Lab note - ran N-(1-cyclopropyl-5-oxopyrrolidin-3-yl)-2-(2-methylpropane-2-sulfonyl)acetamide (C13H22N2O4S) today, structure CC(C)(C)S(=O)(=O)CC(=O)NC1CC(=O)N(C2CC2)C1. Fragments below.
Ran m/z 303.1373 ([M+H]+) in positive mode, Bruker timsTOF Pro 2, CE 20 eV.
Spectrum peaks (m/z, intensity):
96.0815 [6] / 124.0765 [100] / 183.1134 [29] / 303.1381 [23]
